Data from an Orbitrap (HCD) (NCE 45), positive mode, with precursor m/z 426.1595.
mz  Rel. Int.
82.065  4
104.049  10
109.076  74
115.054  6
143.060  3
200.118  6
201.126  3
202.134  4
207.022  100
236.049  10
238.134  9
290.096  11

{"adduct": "[M+H]+", "neutral_mass": "425.1522", "precursor_ion": "C21H24N5O3S+", "fragments": "290.096 C14H16N3O2S+, 207.022 C9H7N2O2S+, 109.076 C6H9N2+", "formula": "C21H23N5O3S", "rdbe": "13", "groups": "amide; sulfonamide; benzene ring; pyridine; piperidine; pyrazole", "smiles": "Cc1ccc(NC(=O)C2CCCN(S(=O)(=O)c3cnn(-c4ccccc4)c3)C2)nc1"}
